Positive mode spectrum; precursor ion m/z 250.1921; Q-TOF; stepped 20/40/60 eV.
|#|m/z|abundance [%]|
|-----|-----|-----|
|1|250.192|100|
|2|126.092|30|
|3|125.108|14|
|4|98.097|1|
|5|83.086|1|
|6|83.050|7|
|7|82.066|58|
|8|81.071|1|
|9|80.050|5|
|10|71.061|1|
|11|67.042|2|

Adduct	[M+H]+
Neutral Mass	249.1841
Candidate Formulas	C14H23N3O (+2.9 ppm), C12H28NO2P (-3.8 ppm), C13H28ClNO (-4.5 ppm); 5 CHNOPSFCl formulas within 10 ppm
Formula	C14H23N3O
Precursor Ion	C14H24N3O+
Fragments	125.108 C7H13N2+, 82.066 C5H8N+
Groups	secondary amine, piperidine
Smiles	C1CCC(c2noc(CC3CCNCC3)n2)CC1
